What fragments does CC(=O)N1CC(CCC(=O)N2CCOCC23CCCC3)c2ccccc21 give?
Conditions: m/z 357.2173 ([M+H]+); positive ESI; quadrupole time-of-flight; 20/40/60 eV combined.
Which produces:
130.0657 ... 1.000 [C9H8N+]
259.1447 ... 0.413 [C15H19N2O2+]
277.1552 ... 0.235 [C15H21N2O3+]
174.0920 ... 0.135 [C11H12NO+]
172.0765 ... 0.098 [C11H10NO+]
142.1232 ... 0.089 [C8H16NO+]
357.2169 ... 0.065 [C21H29N2O3+]
132.0803 ... 0.051 [C9H10N+]
Collision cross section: 181.7
